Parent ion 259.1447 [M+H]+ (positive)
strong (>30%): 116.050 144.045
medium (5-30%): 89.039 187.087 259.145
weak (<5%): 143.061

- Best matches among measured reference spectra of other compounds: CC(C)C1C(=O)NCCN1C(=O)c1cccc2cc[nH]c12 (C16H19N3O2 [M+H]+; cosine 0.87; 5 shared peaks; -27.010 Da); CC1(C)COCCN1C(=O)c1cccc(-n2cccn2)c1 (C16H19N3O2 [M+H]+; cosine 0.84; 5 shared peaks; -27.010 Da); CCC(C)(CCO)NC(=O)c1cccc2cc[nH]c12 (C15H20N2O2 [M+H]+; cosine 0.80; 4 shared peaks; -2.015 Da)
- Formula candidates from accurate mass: C7H20ClFN6O (+1.2 ppm), C6H20FN6O2P (+1.9 ppm), C15H18N2O2 (+2.3 ppm), C13H23O3P (-4.1 ppm), C10H19ClN6 (+5.6 ppm); 13 CHNOPSFCl formulas within 10 ppm
- Which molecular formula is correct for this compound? C15H18N2O2
- Top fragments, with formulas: 187.087 C11H11N2O+, 144.045 C9H6NO+, 116.050 C8H6N+
- Inferred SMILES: CC1(C)COCCN1C(=O)c1cccc2[nH]ccc12
- MS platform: Bruker timsTOF Pro 2
- Energy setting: 20/40/60 eV combined
- CCS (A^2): 157.8
